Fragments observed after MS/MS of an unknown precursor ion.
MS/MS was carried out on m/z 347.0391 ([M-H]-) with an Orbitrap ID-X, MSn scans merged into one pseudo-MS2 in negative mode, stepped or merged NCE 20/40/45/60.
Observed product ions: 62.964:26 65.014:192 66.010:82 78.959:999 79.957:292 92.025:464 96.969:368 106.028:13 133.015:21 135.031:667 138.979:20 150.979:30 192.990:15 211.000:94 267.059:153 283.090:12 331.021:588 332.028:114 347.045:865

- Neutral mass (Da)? 348.0471
- What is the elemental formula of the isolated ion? C10H12N4O8P-
- Fragment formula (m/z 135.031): C5H3N4O-
- Which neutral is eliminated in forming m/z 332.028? HN
- Peaks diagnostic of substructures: 96.969 = dihydrogen phosphate; 78.959 = metaphosphate
- Elemental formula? C10H13N4O8P
- Name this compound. IMP
- Assigned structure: O=c1nc[nH]c2c1ncn2C1OC(COP(=O)(O)O)C(O)C1O
